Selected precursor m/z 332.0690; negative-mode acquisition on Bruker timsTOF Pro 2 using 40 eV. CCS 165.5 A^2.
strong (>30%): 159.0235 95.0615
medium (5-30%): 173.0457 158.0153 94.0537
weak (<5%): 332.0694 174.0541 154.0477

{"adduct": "[M-H]-", "neutral_mass": "333.0759", "fragments": "174.0541 C8H7F3N-; 159.0235 C5H7N2O2S-; 95.0615 C5H7N2-; 94.0537 C5H6N2-", "formula": "C13H14F3N3O2S", "groups": "aniline nitrogen; sulfonamide; benzene ring; pyrazole; trifluoromethyl", "smiles": "Cc1ccc(C(F)(F)F)cc1NS(=O)(=O)c1c(C)n[nH]c1C"}
